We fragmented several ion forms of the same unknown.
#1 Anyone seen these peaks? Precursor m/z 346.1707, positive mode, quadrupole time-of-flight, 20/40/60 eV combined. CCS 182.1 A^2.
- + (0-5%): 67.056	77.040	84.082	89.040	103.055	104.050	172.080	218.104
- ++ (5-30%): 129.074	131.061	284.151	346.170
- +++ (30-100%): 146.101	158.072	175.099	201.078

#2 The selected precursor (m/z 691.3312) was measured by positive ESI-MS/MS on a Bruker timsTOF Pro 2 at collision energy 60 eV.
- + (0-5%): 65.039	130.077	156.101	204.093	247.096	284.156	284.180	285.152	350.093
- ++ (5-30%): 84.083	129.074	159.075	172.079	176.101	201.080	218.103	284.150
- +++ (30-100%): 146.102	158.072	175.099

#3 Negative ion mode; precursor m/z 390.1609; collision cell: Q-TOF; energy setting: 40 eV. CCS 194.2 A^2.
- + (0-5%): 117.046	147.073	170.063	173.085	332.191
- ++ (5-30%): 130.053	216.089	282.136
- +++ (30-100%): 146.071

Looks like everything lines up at 345.1634 from 346.1707 as [M+H]+; 345.1620 from 691.3312 as [2M+H]+; 345.1627 from 390.1609 as [M+HCOO]- neutral.
FORMULA: C17H23N5OS
FRAGMENTS: from the [M+H]+ precursor, 201.078 C10H9N4O+, 175.099 C9H11N4+, 158.072 C9H8N3+, 146.101 C7H16NS+, 129.074 C7H13S+
SMILES: CCSC1CCC(NC(=O)NCc2cccc(-n3cncn3)c2)C1
